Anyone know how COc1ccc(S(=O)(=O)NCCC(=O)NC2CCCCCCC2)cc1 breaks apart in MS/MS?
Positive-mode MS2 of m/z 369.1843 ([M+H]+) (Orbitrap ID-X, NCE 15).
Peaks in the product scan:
strong (>30%): 369.184 [C18H29N2O4S+] 259.075 [C10H15N2O4S+] 242.048 [C10H12NO4S+] 200.037 [C8H10NO3S+]
medium (5-30%): 261.127 [C11H21N2O3S+] 260.059 171.011 [C7H7O3S+] 151.017 [C3H7N2O3S+] 111.117 [C8H15+] 71.060 [C3H7N2+]
weak (<5%): 155.016 [C7H7O2S+] 128.143 [C8H18N+]
